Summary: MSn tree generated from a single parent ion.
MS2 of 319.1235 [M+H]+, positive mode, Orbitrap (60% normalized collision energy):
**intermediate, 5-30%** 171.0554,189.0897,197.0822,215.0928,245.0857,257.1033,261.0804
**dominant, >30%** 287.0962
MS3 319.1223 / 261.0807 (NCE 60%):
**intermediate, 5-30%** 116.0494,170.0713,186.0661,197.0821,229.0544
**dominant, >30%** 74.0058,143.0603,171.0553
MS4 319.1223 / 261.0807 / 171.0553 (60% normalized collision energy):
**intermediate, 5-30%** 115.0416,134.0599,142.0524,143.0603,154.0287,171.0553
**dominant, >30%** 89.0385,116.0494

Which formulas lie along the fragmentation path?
C15H19N4O2S+, minus C3H6O gives C12H13N4OS+
Q: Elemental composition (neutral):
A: C15H18N4O2S
Q: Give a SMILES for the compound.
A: COc1ccc(NC(C)=O)cc1Nc1nc(SC)ncc1C
